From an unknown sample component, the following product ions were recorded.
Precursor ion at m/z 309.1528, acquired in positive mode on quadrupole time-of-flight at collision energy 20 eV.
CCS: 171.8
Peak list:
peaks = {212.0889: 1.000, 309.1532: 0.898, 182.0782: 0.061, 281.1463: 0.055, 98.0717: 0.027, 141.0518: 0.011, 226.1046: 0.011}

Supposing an [M+H]+ ion, M works out to 309.1528 - 1.0073 = 308.1455 Da.
Taking C15H18F2N4O from the 27 candidates at 10 ppm (+2.1 ppm error, RDBE 8).
Fragment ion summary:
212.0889 C11H12F2NO+, loss of C4H7N3
182.0782 C10H10F2N+, loss of C5H9N3O
Explained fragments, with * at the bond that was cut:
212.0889 *CN1CCOC(c2ccc(F)cc2F)C1
Pretty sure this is CCn1nncc1CN1CCOC(c2ccc(F)cc2F)C1 - formula checks out as C15H18F2N4O.
